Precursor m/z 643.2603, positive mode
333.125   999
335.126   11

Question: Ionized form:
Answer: [2M+Na]+
Question: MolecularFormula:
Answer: C15H22N2O3S
Question: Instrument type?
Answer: Bruker timsTOF Pro 2
Question: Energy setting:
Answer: 20 eV
Question: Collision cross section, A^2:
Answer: 245.5
